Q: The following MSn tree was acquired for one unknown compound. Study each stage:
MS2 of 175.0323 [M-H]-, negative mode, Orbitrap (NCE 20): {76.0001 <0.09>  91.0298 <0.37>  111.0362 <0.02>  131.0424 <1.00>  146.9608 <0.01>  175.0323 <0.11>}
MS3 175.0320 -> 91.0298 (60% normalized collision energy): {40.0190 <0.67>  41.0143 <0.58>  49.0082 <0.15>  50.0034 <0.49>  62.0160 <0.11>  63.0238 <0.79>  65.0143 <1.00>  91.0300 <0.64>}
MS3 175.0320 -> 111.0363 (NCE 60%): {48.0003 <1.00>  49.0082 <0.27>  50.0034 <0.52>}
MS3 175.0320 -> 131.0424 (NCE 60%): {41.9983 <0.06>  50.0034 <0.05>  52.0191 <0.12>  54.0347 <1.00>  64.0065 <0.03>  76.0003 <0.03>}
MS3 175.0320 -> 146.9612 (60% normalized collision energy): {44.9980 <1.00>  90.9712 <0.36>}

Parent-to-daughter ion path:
C6H5F2N2O2- -(CH2F2O2)-> C5H3N2-
C6H5F2N2O2- -(CHFO2)-> C5H4FN2-
C6H5F2N2O2- -(CO2)-> C5H5F2N2-
formula	C6H6F2N2O2
smiles	c1c(C(=O)O)c(C(F)F)nn1C
name	3-(DIFLUOROMETHYL)-1-METHYL-1H-PYRAZOLE-4-CARBOXYLIC ACID
